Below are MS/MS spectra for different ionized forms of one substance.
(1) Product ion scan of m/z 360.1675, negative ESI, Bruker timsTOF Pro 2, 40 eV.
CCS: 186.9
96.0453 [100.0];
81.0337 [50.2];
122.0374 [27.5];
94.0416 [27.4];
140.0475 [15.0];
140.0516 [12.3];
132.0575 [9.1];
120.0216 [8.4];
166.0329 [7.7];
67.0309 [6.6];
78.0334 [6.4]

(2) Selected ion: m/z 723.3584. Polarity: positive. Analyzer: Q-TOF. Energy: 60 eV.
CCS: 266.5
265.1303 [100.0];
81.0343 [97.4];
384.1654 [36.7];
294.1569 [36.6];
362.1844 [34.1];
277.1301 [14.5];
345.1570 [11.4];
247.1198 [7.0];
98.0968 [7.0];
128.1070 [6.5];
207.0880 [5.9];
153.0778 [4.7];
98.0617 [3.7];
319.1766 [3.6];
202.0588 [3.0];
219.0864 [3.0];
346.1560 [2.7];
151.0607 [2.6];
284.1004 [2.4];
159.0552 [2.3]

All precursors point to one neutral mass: 361.1748 from 360.1675 as [M-H]-; 361.1756 from 723.3584 as [2M+H]+.
FORMULA	C17H23N5O4
FRAGMENTS	from the [M-H]- precursor, 132.0575 C7H6N3-, 122.0374 C5H4N3O-, 96.0453 C5H6NO-, 94.0416 C4H4N3-, 81.0337 C5H5O-
SMILES	CC1CN(C(=O)Cn2cc(NC(=O)NCc3ccco3)cn2)CC(C)O1
NAME	3-{1-[2-(2,6-dimethylmorpholin-4-yl)-2-oxoethyl]-1H-pyrazol-4-yl}-1-[(furan-2-yl)methyl]urea
